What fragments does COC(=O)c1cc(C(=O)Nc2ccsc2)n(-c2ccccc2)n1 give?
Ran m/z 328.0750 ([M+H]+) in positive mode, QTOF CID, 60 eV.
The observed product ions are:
mz,intensity,formula
70.9949,2,
77.0388,18,C6H5+
89.0388,42,
98.0063,17,C4H4NS+
114.0343,4,
115.0418,9,
115.0549,2,
116.0500,100,
126.0011,14,C5H4NOS+
141.0453,3,C9H5N2+
142.0530,62,
171.0554,21,C10H7N2O+
